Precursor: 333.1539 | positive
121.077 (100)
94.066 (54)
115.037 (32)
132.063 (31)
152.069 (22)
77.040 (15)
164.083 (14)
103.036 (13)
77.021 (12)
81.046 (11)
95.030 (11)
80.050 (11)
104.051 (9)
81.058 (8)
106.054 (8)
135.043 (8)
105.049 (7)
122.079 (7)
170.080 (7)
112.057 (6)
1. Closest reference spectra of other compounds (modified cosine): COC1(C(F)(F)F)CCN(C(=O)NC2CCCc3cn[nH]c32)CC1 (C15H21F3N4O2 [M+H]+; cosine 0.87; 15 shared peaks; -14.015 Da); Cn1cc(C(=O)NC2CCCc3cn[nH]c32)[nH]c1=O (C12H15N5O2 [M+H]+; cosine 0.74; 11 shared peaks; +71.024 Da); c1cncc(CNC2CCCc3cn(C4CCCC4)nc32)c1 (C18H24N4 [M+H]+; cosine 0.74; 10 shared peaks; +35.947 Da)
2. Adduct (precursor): [M+H]+
3. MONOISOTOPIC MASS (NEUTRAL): 332.1460
4. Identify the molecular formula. C14H19F3N4O2
5. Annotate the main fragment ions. 152.069 C6H9F3N+; 132.063 C6H8F2N+; 115.037 C3H6F3O+
6. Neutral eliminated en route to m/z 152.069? C8H11N3O2
7. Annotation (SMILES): O=C(NC1CCc2[nH]ncc2C1)N1CCC(O)(C(F)(F)F)CC1
8. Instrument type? Bruker timsTOF Pro 2
9. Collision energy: 60 eV
10. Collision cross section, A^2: 179.7
